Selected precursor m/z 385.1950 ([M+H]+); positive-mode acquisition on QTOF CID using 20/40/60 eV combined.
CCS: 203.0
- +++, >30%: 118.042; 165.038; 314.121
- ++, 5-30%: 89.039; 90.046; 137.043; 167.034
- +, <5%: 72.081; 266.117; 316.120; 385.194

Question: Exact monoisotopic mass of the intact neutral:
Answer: 384.1871
Question: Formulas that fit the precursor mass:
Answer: C22H28N2O2S (+1.5 ppm), C9H25ClF4N10 (-2.9 ppm), C16H33ClN2O4S (+7.2 ppm); 81 CHNOPSFCl formulas within 10 ppm
Question: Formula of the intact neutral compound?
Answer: C22H28N2O2S
Question: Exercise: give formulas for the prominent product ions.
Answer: 314.121 C18H20NO2S+, 165.038 C9H9OS+, 137.043 C8H9S+, 118.042 C8H6O+, 90.046 C7H6+, 89.039 C7H5+
Question: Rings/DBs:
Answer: 10
Question: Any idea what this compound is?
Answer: N-[2-(4-methoxyphenyl)-2-(pyrrolidin-1-yl)ethyl]-4-[(methylsulfanyl)methyl]benzamide
Question: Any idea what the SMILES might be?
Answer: COc1ccc(C(CNC(=O)c2ccc(CSC)cc2)N2CCCC2)cc1
